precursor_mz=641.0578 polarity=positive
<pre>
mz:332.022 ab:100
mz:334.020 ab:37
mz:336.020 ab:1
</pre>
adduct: [2M+Na]+
neutral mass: 309.0339
formula: C13H12ClN3O2S
instrument: Bruker timsTOF Pro 2
collision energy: 60 eV
ccs: 248.9
